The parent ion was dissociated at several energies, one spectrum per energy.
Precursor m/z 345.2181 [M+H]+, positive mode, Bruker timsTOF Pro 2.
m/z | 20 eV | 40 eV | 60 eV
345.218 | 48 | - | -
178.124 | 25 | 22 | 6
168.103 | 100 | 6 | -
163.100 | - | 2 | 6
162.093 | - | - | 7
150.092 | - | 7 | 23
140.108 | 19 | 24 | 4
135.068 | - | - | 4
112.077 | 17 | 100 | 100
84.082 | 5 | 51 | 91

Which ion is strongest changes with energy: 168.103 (C9H14NO2+) at the low end, 112.077 (C6H10NO+) at the high end.
FRAGMENTS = 178.124 C11H16NO+, 168.103 C9H14NO2+, 150.092 C9H12NO+, 140.108 C8H14NO+, 112.077 C6H10NO+, 84.082 C5H10N+
FORMULA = C20H28N2O3
SMILES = CCC(=O)N1CCCC(C(=O)N2CCCc3c(C)ccc(OC)c32)C1
